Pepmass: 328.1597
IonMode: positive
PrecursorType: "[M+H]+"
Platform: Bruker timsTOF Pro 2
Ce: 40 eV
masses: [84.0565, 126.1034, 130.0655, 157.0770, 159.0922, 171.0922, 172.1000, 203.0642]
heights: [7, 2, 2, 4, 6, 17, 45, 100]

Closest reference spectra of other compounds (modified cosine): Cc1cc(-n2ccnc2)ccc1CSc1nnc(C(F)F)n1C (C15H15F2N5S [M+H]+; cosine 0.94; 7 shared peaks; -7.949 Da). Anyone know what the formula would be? C17H21N5S. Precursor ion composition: C17H22N5S+. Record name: 3-({[4-(1H-imidazol-1-yl)-2-methylphenyl]methyl}sulfanyl)-5-methyl-4-(propan-2-yl)-4H-1,2,4-triazole. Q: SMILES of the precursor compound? Cc1cc(-n2ccnc2)ccc1CSc1nnc(C)n1C(C)C.
